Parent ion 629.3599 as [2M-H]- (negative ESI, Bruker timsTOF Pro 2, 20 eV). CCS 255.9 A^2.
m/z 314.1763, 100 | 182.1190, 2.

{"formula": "C19H25NO3", "smiles": "Cc1cccc(CC(=O)N2CCC(C(=O)O)C3CCCCC32)c1"}
